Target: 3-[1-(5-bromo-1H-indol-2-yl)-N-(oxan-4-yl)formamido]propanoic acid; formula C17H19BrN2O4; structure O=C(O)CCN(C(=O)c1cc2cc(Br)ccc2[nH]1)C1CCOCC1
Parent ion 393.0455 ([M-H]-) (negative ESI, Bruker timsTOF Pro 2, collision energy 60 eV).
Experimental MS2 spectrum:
Mz 78.9188 | ab 100
Mz 193.9580 | ab 9
Mz 193.9615 | ab 30
Mz 321.0290 | ab 2
Ion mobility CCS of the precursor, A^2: 186.3
